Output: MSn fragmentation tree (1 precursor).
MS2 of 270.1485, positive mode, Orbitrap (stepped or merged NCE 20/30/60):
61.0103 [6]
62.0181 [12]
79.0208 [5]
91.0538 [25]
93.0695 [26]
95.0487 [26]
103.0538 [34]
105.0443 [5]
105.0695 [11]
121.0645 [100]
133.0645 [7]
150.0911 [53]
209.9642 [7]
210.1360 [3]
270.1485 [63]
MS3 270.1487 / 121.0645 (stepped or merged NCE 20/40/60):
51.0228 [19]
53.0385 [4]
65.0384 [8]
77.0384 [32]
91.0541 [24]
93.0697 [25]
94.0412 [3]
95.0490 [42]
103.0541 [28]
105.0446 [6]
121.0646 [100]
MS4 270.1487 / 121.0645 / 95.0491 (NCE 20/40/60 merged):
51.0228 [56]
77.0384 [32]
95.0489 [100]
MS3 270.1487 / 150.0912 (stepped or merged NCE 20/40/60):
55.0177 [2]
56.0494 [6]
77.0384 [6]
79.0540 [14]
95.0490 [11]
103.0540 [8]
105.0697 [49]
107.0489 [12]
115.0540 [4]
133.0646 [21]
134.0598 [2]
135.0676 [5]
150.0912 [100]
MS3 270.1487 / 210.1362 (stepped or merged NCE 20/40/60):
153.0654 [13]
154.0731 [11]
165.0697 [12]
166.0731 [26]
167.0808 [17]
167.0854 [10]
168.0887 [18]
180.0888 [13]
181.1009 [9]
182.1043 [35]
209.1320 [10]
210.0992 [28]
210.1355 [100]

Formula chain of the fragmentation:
C17H20NO2+, minus C9H11NO gives C8H9O+, minus C2H2 gives C6H7O+
C17H20NO2+, minus C8H8O gives C9H12NO+
{"adduct": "[M+H-H2O]+", "formula": "C17H21NO3", "smiles": "CC(NCCc1ccc(O)cc1)C(O)c1ccc(O)cc1", "name": "ritodrine"}
